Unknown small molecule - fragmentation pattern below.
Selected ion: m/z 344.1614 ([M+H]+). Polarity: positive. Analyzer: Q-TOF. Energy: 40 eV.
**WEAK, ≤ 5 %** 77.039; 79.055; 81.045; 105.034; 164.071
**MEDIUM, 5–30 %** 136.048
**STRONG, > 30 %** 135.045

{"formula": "C18H21N3O4", "groups": "amide, benzene ring, pyrazole", "smiles": "CN(Cc1ccc2c(c1)OCO2)C(=O)C1CCCOC1c1cn[nH]c1"}
